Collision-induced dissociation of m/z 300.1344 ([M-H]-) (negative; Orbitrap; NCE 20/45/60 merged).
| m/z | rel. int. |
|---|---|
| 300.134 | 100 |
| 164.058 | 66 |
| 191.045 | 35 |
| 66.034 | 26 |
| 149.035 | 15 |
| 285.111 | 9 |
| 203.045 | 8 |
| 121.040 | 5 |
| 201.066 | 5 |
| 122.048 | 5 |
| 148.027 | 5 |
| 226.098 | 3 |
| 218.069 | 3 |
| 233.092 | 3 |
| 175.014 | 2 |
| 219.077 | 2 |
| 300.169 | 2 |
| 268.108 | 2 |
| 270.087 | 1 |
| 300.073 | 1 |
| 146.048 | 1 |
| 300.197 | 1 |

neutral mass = 301.1426
precursor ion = C16H18N3O3-
fragments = 285.111 C15H15N3O3-, 226.098 C13H12N3O-, 203.045 C10H7N2O3-, 201.066 C11H9N2O2-, 191.045 C9H7N2O3-, 164.058 C8H8N2O2-, 66.034 C4H4N-
neutral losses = CH3 (a methyl radical) to 285.111
formula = C16H19N3O3
rdbe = 9
groups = amide, methoxy, benzene ring
smiles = COc1ccc(NC(C)=O)cc1NC(=O)CCn1cccc1
name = N-[5-(acetylamino)-2-methoxyphenyl]-3-(1H-pyrrol-1-yl)propanamide
